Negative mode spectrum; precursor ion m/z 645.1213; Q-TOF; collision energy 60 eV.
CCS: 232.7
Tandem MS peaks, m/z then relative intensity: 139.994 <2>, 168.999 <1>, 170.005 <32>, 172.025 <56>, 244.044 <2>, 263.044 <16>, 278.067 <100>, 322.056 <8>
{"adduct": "[2M-H]-", "formula": "C12H15F2NO5S", "smiles": "CCN(CC(F)F)S(=O)(=O)c1ccc(C(=O)O)cc1OC"}
